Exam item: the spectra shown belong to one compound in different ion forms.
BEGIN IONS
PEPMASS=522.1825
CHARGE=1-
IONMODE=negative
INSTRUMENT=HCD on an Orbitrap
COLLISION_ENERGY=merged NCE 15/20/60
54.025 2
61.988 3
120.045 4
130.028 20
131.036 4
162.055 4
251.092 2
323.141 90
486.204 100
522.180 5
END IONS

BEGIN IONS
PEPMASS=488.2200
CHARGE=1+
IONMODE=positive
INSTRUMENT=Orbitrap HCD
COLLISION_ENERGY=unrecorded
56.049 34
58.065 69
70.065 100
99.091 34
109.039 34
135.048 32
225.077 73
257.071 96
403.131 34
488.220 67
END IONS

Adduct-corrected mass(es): 487.2131 from 522.1825 as [M+Cl]-; 487.2127 from 488.2200 as [M+H]+.
formula	C26H26FN7O2
fragments	from the [M+Cl]- precursor, 486.204 C26H25FN7O2-, 131.036 C6H3N4-
class	Piperazines
smiles	C=CC(=O)Nc1cccc(Oc2nc(Nc3ccc(N4CCN(C)CC4)c(F)c3)nc3[nH]ccc23)c1
name	Avitinib
